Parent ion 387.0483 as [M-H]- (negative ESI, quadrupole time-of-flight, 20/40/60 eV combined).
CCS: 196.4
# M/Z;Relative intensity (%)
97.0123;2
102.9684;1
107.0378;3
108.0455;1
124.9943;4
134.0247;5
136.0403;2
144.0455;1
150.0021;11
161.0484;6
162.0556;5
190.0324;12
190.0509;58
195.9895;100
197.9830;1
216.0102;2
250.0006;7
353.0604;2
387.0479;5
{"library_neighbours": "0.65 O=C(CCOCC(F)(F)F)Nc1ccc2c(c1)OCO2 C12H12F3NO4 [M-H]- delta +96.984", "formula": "C18H16N2O4S2", "smiles": "O=C(CCSCc1csc(-c2ccco2)n1)Nc1ccc2c(c1)OCO2", "name": "N-(1,3-dioxaindan-5-yl)-3-({[2-(furan-2-yl)-1,3-thiazol-4-yl]methyl}sulfanyl)propanamide"}
